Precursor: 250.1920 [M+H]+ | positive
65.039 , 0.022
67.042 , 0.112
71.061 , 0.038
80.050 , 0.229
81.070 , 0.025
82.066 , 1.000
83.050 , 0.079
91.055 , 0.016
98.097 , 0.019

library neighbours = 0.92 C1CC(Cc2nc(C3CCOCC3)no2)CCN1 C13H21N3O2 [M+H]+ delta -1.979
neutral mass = 249.1841
candidate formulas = C11H24FN3O2 (-2.1 ppm), C14H23N3O (+2.5 ppm), C12H28NO2P (-4.2 ppm), C7H20FN9 (+8.6 ppm); 5 CHNOPSFCl formulas within 10 ppm
formula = C14H23N3O
fragments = 82.066 C5H8N+; 67.042 C4H5N+
rdbe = 5
smiles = C1CCC(c2noc(CC3CCNCC3)n2)CC1
instrument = Bruker timsTOF Pro 2
collision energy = 60 eV
ccs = 164.5
